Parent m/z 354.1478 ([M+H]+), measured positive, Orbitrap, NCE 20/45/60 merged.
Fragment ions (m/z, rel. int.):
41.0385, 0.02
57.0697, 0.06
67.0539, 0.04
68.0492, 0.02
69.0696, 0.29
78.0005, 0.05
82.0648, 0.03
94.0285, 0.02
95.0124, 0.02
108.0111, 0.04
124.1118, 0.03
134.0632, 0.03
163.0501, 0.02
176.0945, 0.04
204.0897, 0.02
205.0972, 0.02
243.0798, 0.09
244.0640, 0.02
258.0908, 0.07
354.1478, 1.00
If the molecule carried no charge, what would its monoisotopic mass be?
353.1409
State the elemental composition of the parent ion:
C16H24N3O4S+
What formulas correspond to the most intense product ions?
258.0908 C10H16N3O3S+, 78.0005 CH4NOS+, 69.0696 C5H9+, 67.0539 C5H7+, 57.0697 C4H9+
Neutral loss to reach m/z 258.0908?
C6H8O
Determine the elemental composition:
C16H23N3O4S
Functional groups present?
sulfonamide, furan
Substance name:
N-butyl-4-(5-cyclopentyl-1,3,4-oxadiazol-2-yl)-N-methylfuran-2-sulfonamide
Output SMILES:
CCCCN(C)S(=O)(=O)c1cc(-c2nnc(C3CCCC3)o2)co1
